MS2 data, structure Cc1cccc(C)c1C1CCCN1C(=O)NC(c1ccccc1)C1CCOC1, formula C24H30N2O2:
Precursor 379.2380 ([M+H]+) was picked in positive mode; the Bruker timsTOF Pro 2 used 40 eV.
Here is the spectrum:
70.065 100 C4H8N+
91.055 84 C7H7+
113.072 35 C5H9N2O+
117.070 17 C9H9+
119.086 31 C9H11+
128.063 39 C10H8+
131.086 33 C10H11+
133.065 53 C9H9O+
143.086 78 C11H11+
159.118 78 C12H15+
185.096 20 C13H13O+
